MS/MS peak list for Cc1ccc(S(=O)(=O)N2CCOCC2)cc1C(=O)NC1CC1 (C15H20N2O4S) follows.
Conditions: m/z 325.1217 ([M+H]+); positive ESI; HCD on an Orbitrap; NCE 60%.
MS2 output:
>30%: 119.0488 [C8H7O+]	91.0538 [C7H7+]. 5-30%: 65.0383	79.0538	135.0436	107.0487	106.0409	118.0409 [C8H6O+]	134.0359	119.0851	95.0487	89.0382 [C7H5+]	86.0596 [C4H8NO+]	90.0460 [C7H6+]	176.1068 [C11H14NO+]. <5%: 77.0382 [C6H5+].
